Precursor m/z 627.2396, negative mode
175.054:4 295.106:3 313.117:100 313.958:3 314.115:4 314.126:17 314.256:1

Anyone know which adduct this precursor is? [2M-H]-. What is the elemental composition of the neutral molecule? C15H17F3N2O2. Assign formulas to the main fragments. 313.117 C15H16F3N2O2-. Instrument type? Bruker timsTOF Pro 2. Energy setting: 40 eV. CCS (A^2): 231.1.
